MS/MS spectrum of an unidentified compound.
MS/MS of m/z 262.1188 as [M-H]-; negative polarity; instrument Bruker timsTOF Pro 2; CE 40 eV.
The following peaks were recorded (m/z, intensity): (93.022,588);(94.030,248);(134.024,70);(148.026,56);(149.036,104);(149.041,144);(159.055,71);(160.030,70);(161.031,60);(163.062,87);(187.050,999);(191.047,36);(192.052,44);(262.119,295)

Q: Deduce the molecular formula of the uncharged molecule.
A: C13H17N3O3
Q: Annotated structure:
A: CN1CCOC2CN(C(=O)c3cncc(O)c3)CC21
